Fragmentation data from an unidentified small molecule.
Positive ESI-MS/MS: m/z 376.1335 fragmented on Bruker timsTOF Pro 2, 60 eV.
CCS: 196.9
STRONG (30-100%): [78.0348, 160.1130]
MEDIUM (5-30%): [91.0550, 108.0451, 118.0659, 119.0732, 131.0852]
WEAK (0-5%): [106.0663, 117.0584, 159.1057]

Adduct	[M+H]+
Neutral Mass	375.1253
Precursor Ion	C18H22N3O4S+
Fragments	118.0659 C8H8N+, 108.0451 C6H6NO+, 106.0663 C7H8N+, 91.0550 C7H7+, 78.0348 C5H4N+
Formula	C18H21N3O4S
Groups	amide, methoxy, sulfonamide, benzene ring, pyridine, pyrrolidine
Name	3-methoxy-N-{[4-(pyrrolidine-1-sulfonyl)phenyl]methyl}pyridine-2-carboxamide
Smiles	COc1cccnc1C(=O)NCc1ccc(S(=O)(=O)N2CCCC2)cc1
